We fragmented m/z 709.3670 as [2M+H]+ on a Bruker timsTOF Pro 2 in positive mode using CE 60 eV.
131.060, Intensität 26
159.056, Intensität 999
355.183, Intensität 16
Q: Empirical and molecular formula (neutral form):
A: C18H22N6O2
Q: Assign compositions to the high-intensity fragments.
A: 159.056 C9H7N2O+
Q: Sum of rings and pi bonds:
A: 11
Q: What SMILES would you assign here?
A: C1(c2nc(N(C)C)no2)CCN(C(=O)c2ccc3[nH]c(C)nc3c2)CC1
